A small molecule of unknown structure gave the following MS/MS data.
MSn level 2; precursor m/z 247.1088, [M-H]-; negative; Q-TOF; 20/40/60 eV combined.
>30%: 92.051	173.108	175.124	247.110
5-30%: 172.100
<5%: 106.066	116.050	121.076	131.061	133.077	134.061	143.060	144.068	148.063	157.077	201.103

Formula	C13H16N2O3
Smiles	Cc1cccc(C(=O)N(CC(=O)O)CC2CC2)n1
